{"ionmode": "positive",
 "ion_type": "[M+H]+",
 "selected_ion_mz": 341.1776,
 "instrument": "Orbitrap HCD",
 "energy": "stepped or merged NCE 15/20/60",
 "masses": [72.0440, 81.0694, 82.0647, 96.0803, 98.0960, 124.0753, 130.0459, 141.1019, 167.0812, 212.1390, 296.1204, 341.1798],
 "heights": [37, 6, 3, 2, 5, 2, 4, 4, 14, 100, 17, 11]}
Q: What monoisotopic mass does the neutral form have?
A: 340.1711
Q: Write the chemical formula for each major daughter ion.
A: 296.1204 C14H16F2N3O2+; 212.1390 C10H18N3O2+; 72.0440 C3H6NO+
Q: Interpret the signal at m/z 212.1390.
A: C10H18N3O2+
Q: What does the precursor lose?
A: C2H7N (dimethylamine or ethylamine) to 296.1204
Q: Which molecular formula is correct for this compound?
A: C16H22F2N4O2
Q: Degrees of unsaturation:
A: 7
Q: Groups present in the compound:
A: urea, benzene ring, piperidine, aryl fluoride
Q: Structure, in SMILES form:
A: CN(C)C(=O)N1CCC(CNC(=O)Nc2c(F)cccc2F)CC1
